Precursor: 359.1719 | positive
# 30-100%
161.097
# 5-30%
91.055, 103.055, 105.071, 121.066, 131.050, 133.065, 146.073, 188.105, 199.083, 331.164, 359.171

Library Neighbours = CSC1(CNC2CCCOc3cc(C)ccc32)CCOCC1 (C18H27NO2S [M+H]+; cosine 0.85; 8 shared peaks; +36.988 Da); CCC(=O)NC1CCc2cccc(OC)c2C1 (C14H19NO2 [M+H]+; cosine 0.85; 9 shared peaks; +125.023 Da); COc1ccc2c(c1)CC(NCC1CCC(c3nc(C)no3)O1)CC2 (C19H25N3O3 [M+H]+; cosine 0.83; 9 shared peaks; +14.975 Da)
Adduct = [M+H]+
Neutral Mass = 358.1641
Candidate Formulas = C18H22N4O4 (+1.4 ppm), C12H24F2N4O6 (-4.9 ppm), C14H18N10O2 (+8.9 ppm), C15H32Cl2N2OS (+9.4 ppm); 67 CHNOPSFCl formulas within 10 ppm
Formula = C18H22N4O4
Groups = amide; alcohol; methoxy; benzene ring
Smiles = COc1ccccc1C1(CNC(=O)c2cn(C3COCC3O)nn2)CC1
Name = 1-[(3R,4S)-4-hydroxyoxolan-3-yl]-N-{[1-(2-methoxyphenyl)cyclopropyl]methyl}-1H-1,2,3-triazole-4-carboxamide
Instrument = Bruker timsTOF Pro 2
Collision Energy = 20/40/60 eV combined
Ccs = 187.8
